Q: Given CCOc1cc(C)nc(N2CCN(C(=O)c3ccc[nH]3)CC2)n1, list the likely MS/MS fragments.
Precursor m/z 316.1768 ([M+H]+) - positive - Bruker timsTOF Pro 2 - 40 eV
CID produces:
LARGE (30-100%) | 152.0824 [C7H10N3O+] 223.1559 [C11H19N4O+]
MEDIUM (5-30%) | 94.0292 [C5H4NO+] 126.0667 154.0965 [C7H12N3O+] 178.0981 [C9H12N3O+] 180.1137 [C9H14N3O+] 195.1246 [C9H15N4O+]
SMALL (0-5%) | 70.0651 [C4H8N+] 109.0401 [C5H5N2O+] 150.0668 [C7H8N3O+]
Collision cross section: 174.2
